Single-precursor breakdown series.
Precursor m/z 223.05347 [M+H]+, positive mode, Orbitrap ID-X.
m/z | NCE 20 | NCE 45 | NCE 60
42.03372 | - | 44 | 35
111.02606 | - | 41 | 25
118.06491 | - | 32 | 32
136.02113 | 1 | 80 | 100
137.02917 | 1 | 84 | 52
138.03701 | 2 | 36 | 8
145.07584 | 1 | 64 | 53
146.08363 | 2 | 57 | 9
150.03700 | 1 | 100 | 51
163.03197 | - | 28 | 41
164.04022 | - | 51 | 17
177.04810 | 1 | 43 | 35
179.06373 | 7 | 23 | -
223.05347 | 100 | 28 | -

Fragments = 179.06373 C9H11N2S+, 177.04810 C9H9N2S+, 164.04022 C8H8N2S+, 163.03197 C8H7N2S+
Formula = C10H10N2O2S
Smiles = Cc1cc(C(=O)O)sc1-c1cnn(C)c1
